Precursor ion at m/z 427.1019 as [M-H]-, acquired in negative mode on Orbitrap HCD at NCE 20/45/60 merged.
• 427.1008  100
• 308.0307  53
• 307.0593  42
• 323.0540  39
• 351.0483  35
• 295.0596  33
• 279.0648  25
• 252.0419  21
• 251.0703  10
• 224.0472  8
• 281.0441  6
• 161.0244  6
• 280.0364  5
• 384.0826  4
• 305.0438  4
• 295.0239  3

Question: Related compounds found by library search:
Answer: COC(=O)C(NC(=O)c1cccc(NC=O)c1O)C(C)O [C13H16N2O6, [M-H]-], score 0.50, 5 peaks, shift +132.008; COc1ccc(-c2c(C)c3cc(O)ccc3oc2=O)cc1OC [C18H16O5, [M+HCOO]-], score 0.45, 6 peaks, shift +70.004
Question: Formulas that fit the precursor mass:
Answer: C16H16ClF3N8O (+1.0 ppm), C18H28Cl2FO4P (+1.3 ppm), C11H24F3N4O6PS (-3.4 ppm), C22H20O9 (-3.6 ppm); 139 CHNOPSFCl formulas within 5 ppm
Question: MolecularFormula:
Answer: C22H20O9
Question: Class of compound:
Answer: Organoheterocyclic compounds > Benzopyrans > 1-benzopyrans
Question: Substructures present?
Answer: phenol, alcohol, benzene ring
Question: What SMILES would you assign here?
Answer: CC(C)(O)CC(O)c1ccc(O)c2c(=O)c3c(O)c4c(cc3oc12)OC1OC=CC41O
